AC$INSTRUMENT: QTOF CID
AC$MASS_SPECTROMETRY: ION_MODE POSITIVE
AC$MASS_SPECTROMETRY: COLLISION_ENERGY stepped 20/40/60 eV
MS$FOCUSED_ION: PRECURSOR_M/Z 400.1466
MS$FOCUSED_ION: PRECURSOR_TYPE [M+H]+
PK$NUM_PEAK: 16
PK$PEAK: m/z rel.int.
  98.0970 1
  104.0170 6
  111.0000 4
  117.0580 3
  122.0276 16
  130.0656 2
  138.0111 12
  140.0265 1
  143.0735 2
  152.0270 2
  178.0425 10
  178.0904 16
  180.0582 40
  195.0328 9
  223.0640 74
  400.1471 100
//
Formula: C18H26ClN3O3S
Groups: aniline nitrogen; urea; benzene ring; pyrrolidine; aryl chloride
Smiles: CC1(C)CCN(C(=O)NC2CCN(c3ccc(Cl)cc3)C2)CCS1(=O)=O
